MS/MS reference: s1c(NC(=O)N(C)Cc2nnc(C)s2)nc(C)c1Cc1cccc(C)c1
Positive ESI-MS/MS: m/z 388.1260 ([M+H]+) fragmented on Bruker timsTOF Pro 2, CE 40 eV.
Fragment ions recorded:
abundant (>30%): 101.0172	245.0748
less abundant (5-30%): 105.0704	144.0592	247.0729
Ion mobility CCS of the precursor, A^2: 196.7
